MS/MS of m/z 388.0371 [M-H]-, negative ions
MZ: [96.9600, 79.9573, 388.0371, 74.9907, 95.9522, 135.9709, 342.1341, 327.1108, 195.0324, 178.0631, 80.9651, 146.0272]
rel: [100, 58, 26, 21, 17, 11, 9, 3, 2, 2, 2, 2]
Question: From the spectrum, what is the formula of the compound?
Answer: C11H19NO10S2
Question: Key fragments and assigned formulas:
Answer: 96.9600 HO4S-; 79.9573 O3S-; 74.9907 C2H3OS-
Question: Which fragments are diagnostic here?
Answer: 96.9600 = hydrogen sulfate, 79.9573 = SO3 radical anion
Question: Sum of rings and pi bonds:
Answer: 3
Question: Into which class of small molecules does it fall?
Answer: Organooxygen compounds
Question: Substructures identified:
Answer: alcohol; thioether
Question: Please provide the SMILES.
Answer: OC(C=C)CC(=NOS(=O)(=O)O)SC1OC(CO)C(O)C(O)C1O
Question: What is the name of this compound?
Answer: Progoitrin
Question: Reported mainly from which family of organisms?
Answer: Brassicaceae
Question: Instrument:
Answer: Orbitrap ID-X, MSn scans merged into one pseudo-MS2
Question: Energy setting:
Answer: stepped or merged NCE 20/30/40/60
